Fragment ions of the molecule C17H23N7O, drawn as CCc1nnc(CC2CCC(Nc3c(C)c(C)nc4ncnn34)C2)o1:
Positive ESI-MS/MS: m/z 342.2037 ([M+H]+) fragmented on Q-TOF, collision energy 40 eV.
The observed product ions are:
{81.045, 7%}
{109.051, 6%}
{113.071, 21%}
{122.072, 9%}
{164.094, 100%}
{179.118, 45%}
Ion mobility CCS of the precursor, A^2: 183.1
